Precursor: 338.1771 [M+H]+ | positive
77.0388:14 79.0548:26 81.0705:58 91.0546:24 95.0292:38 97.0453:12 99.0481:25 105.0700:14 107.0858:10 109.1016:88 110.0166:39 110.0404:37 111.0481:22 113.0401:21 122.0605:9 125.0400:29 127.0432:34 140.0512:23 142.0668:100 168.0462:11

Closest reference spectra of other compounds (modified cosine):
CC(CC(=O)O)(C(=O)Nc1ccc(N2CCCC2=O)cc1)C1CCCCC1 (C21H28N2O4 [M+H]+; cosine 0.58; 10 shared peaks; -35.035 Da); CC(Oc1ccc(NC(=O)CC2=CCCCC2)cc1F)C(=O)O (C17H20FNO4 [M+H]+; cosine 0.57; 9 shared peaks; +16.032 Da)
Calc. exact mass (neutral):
337.1689
Formula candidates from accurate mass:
C18H24FNO4 (+2.6 ppm), C16H21F2N5O (-4.7 ppm), C21H23NO3 (+6.0 ppm); 34 CHNOPSFCl formulas within 10 ppm
So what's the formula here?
C18H24FNO4
Elemental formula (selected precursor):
C18H25FNO4+
Which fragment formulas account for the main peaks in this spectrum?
142.0668 C7H9FNO+, 110.0166 C6H3FO+, 109.1016 C8H13+, 95.0292 C6H4F+, 81.0705 C6H9+
SMILES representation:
COc1cc(F)cc(NC(=O)C(C)(CC(=O)O)C2CCCCC2)c1
Instrument:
Bruker timsTOF Pro 2
Energy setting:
60 eV
CCS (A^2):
182.3
